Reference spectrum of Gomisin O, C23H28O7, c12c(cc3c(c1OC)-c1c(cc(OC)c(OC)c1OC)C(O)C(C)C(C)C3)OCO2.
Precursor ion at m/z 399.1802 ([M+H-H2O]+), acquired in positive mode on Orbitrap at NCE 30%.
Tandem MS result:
msms:
  330.110: 100  # C18H18O6+
  368.162: 95  # C22H24O5+
  337.144: 55  # C21H21O4+
  369.170: 47  # C22H25O5+
  326.115: 35  # C19H18O5+
  399.181: 29  # C23H27O6+
  338.152: 24  # C21H22O4+
  353.138: 22  # C21H21O5+
  357.133: 22  # C20H21O6+
  312.100: 20  # C18H16O5+
  343.118: 19  # C19H19O6+
  316.095: 19  # C17H16O6+
  384.157: 15  # C22H24O6+
  341.175: 12  # C21H25O4+
  329.102: 11  # C18H17O6+
  327.123: 9  # C19H19O5+
  342.110: 8  # C19H18O6+
  315.087: 8  # C17H15O6+
  323.128: 8  # C20H19O4+
  328.094: 8  # C18H16O6+
